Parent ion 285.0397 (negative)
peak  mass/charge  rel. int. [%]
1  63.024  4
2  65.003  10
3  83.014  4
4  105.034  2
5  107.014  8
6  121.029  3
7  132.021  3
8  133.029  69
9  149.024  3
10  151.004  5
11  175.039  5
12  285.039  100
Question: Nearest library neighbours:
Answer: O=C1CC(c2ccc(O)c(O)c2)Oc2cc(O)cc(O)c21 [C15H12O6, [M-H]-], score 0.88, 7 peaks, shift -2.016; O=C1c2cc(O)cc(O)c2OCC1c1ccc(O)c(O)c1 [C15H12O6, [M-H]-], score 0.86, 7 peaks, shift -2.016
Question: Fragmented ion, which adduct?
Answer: [M+HCOO]-
Question: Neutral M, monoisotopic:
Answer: 240.0423
Question: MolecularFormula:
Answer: C14H8O4
Question: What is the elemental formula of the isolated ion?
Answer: C15H9O6-
Question: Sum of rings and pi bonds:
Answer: 11
Question: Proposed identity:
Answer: danthron
Question: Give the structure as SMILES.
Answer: O=C1c2cccc(O)c2C(=O)c2c(O)cccc21
Question: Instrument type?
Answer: Orbitrap ID-X
Question: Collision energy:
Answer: stepped or merged NCE 20/60
